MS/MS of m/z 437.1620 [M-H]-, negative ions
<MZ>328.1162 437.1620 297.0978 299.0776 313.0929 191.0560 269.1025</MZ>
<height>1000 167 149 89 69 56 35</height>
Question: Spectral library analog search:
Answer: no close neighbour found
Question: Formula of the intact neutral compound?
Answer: C23H23FN4O4
Question: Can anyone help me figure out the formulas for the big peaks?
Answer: 313.0929 C15H13N4O4-; 299.0776 C14H11N4O4-; 297.0978 C15H13N4O3-; 269.1025 C14H13N4O2-; 191.0560 C8H7N4O2-
Question: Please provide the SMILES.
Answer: C(C)Oc1cc(C2C(C(=O)OC)=C(C)Nc3ncnn32)ccc1OCc1ccccc1F
Question: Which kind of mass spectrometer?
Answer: Orbitrap ID-X
Question: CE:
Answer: 20% (normalized)
